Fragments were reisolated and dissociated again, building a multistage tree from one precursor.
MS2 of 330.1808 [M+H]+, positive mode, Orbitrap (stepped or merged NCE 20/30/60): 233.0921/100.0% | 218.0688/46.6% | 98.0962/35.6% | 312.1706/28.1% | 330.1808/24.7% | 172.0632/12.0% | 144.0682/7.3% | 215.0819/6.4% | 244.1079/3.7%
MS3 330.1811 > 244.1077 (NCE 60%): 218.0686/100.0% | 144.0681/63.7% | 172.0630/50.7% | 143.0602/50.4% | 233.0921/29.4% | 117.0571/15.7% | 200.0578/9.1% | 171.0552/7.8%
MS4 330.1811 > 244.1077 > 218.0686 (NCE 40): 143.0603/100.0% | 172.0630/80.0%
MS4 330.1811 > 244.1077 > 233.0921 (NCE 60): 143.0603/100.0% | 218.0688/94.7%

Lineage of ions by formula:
C18H24N3O3+ -(C5H10O)-> C13H14N3O2+
Determine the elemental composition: C18H23N3O3
Resolved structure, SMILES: COc1ccc(C)cc1-n1cnc(C(=O)N2CCCC2(C)CO)c1
